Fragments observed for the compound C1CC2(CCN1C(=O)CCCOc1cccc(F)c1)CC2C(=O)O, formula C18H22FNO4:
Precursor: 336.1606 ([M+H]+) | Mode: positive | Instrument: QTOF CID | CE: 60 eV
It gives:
• 77.040 86
• 79.055 27
• 81.072 22
• 91.055 95
• 93.071 76
• 98.061 100
• 109.066 26
• 224.129 21
